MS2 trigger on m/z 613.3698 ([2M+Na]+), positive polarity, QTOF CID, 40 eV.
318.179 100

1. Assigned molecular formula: C15H25N3O3
